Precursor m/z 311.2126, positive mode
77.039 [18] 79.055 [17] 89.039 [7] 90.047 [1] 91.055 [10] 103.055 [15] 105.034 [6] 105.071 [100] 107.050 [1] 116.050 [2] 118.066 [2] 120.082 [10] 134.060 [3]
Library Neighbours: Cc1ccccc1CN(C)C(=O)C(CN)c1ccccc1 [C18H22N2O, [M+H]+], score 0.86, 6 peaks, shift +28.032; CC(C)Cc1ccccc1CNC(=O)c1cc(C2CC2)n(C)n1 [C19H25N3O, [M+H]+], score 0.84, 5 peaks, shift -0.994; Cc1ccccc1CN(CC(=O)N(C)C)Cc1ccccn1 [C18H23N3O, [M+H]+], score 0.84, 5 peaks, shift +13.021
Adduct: [M+H]+
Candidate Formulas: C20H26N2O (+2.6 ppm), C15H32FO3P (-6.4 ppm), C15H26F4N2 (+6.8 ppm), C16H32ClFO2 (-7.0 ppm), C17H30N2OS (-8.3 ppm); 16 CHNOPSFCl formulas within 10 ppm
Formula: C20H26N2O
Smiles: CCC(Cc1ccc(C)cc1)N(C)C(=O)c1ccc(CN)cc1
Name: 4-(aminomethyl)-N-methyl-N-[1-(4-methylphenyl)butan-2-yl]benzamide
Instrument: Bruker timsTOF Pro 2
Collision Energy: 60 eV
Ccs: 174.6
